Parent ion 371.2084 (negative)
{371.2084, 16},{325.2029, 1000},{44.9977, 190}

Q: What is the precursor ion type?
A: [M+HCOO]-
Q: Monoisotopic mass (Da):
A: 326.2107
Q: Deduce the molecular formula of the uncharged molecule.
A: C19H26N4O
Q: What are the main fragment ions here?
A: 325.2029 C19H25N4O-
Q: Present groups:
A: amide, benzene ring
Q: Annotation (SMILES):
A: CC1(C)CCC(C)(C)c2cc(C(=O)NCc3cnnn3C)ccc21
Q: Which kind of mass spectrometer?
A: Orbitrap ID-X
Q: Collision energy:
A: 15% (normalized)
